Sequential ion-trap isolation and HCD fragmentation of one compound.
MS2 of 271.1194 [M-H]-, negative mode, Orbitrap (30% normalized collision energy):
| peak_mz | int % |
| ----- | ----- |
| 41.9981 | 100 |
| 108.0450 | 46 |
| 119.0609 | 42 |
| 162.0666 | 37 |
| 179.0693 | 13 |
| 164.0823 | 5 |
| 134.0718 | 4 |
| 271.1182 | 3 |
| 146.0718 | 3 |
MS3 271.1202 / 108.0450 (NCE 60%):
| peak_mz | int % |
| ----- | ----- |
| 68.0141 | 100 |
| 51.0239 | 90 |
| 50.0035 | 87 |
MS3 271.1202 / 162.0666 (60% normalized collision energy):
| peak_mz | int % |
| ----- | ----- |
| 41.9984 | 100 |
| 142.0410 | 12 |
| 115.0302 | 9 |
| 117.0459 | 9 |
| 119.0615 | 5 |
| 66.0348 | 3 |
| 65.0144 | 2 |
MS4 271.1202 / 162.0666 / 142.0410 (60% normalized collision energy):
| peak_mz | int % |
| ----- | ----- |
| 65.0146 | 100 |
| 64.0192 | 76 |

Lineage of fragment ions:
C14H15N4O2-, minus C8H9N3O gives C6H6NO-
C14H15N4O2-, minus C6H7NO gives C8H8N3O-, minus H4O gives C8H4N3-
1. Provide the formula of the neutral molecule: C14H16N4O2
2. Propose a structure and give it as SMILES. C(=O)(NOCc1cccnc1)C1CCCc2cn[nH]c21
